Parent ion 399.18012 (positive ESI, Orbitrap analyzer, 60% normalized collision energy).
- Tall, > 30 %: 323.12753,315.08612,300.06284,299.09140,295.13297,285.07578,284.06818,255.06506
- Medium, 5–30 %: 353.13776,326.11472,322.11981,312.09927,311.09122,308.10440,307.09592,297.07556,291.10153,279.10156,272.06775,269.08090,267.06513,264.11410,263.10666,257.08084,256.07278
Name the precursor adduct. [M+H-H2O]+. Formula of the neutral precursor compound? C23H28O7. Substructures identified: alcohol; methoxy; benzene ring. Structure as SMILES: COc1cc2c(c(OC)c1OC)-c1c(cc3c(c1OC)OCO3)CC(C)C(C)C2O. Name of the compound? Gomisin O. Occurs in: Schisandra chinensis, Schisandra sphenanthera, Schisandra neglecta and others.
